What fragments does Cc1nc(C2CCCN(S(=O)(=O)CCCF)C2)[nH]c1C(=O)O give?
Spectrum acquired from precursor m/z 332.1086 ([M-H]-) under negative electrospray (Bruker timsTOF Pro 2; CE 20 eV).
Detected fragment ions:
#peak_mz,RA,label
164.119,0.11,C9H14N3-
208.109,1.00,C10H14N3O2-
332.109,0.94,C13H19FN3O4S-
